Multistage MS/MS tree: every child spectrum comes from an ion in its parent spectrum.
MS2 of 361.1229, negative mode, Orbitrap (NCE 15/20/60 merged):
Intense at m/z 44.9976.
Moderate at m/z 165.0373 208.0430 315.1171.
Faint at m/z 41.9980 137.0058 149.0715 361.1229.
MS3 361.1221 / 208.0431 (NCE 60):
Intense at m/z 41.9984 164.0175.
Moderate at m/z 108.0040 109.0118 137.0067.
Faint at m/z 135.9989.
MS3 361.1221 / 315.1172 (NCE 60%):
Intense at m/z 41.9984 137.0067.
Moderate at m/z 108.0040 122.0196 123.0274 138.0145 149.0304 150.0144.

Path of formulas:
C18H21N2O4S-, minus C8H11NO2 gives C10H10NO2S-
C18H21N2O4S-, minus CH2O2 gives C17H19N2O2S-
What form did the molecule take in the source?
[M+HCOO]-
Anyone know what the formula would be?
C17H20N2O2S
Structural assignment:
CSc1ccc(C(O)CNC(=O)NCc2ccccc2)cc1
